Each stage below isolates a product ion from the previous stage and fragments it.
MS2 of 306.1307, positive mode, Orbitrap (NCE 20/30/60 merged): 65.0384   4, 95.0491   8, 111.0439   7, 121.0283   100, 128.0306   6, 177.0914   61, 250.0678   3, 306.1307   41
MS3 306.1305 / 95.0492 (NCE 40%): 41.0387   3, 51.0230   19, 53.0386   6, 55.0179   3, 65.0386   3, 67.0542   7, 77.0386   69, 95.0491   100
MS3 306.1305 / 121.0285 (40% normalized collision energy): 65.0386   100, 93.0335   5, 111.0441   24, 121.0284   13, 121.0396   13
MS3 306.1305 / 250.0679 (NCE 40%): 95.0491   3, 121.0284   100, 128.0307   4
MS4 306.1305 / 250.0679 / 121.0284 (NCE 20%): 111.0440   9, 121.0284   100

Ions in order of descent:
C17H18F2NO2+, minus C11H11F2NO gives C6H7O+
C17H18F2NO2+, minus C10H13F2N gives C7H5O2+
C17H18F2NO2+, minus C4H8 gives C13H10F2NO2+, minus C6H5F2N gives C7H5O2+
Adduct	[M+H]+
Formula	C17H17F2NO2
Class	Benzenoids > Benzene and substituted derivatives > Anilides
Smiles	O=C(Nc1ccc(F)cc1F)c1ccc(OCCCC)cc1
